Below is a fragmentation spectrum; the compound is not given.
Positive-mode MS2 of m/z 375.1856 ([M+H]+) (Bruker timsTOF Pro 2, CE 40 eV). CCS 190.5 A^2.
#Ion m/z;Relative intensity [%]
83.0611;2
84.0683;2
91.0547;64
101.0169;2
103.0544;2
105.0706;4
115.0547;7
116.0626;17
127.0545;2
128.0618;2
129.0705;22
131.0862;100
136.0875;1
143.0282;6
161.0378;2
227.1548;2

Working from [M+H]+: M = 375.1856 - 1.0073 = 374.1783 Da.
78 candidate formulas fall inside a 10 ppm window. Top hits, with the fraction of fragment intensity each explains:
C17H20F2N8 +1.1 ppm, 99%
C19H26N4O2S +1.8 ppm, 100%
C14H21F3N8O -1.9 ppm, 99%
Annotation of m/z 101.0169 as C3H5N2S+ requires C19H26N4O2S; C17H20F2N8 cannot supply it.
Chosen: C19H26N4O2S. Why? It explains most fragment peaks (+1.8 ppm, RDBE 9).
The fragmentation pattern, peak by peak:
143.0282 C5H7N2OS+, loss of C14H20N2O
131.0862 C10H11+, loss of C9H16N4O2S
129.0705 C10H9+, loss of C9H18N4O2S
116.0626 C9H8+, loss of C10H19N4O2S
115.0547 C9H7+, loss of C10H20N4O2S
105.0706 C8H9+, loss of C11H18N4O2S
91.0547 C7H7+, loss of C12H20N4O2S; benzyl/tropylium
Pieces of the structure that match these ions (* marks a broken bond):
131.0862 *Cc1ccccc1C1CC1
129.0705 *Cc1ccccc1C1CC1
116.0626 *c1ccccc1C1CC1
115.0547 *c1ccccc1C1CC1
Record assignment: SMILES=Cc1nc(S(=O)(=O)N2CCN(Cc3ccccc3C3CC3)CC2)cn1C; formula=C19H26N4O2S
